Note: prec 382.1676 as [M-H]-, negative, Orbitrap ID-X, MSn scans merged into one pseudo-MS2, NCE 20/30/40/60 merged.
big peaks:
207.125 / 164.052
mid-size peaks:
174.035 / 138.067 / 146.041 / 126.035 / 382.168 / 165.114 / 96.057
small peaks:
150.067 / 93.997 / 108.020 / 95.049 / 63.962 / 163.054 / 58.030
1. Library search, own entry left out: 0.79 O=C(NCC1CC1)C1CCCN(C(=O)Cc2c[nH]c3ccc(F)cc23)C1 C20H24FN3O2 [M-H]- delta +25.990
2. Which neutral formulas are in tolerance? C15H23ClFN9 (-0.1 ppm), C16H27F2NO7 (-1.8 ppm), C20H22FN5O2 (-2.3 ppm), C22H26ClN3O (-4.1 ppm); 35 CHNOPSFCl formulas within 5 ppm
3. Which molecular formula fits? C20H22FN5O2
4. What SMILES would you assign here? CC(=O)Nc1cn[nH]c1C1CCCN(C(=O)Cc2c[nH]c3cc(F)ccc23)C1
